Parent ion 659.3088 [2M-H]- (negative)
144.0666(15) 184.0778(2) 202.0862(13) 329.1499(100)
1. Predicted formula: C18H22N2O4
2. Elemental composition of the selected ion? C36H43N4O8-
3. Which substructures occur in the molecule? carboxylic acid; amide; benzene ring; indole; morpholine
4. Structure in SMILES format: CCn1cc(CC(=O)N2CCOC(CC(=O)O)C2)c2ccccc21
5. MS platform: Bruker timsTOF Pro 2
6. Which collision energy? stepped 20/40/60 eV
7. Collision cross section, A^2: 253.2
